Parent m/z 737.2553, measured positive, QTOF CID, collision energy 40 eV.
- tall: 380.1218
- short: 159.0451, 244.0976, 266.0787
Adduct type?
[2M+Na]+
What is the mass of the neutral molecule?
357.1325
MolecularFormula:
C18H19N3O5
Report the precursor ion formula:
C36H38N6NaO10+
Fragment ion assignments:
380.1218 C18H19N3NaO5+; 244.0976 C14H14NO3+
Please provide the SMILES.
COCc1nc(C2COCCN2C(=O)c2oc3ccccc3c2C)no1
Name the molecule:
3-[5-(methoxymethyl)-1,2,4-oxadiazol-3-yl]-4-(3-methyl-1-benzofuran-2-carbonyl)morpholine
